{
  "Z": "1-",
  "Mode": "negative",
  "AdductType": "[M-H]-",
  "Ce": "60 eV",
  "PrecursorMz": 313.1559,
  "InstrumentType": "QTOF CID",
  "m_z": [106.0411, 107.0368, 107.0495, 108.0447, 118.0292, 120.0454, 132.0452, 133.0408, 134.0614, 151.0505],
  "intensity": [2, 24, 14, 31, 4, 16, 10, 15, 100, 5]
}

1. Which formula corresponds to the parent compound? C18H22N2O3
2. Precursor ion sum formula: C18H21N2O3-
3. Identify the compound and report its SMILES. CCCOc1ccc(CNC(=O)c2c[nH]c(C)cc2=O)c(C)c1
4. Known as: 6-methyl-N-[(2-methyl-4-propoxyphenyl)methyl]-4-oxo-1,4-dihydropyridine-3-carboxamide
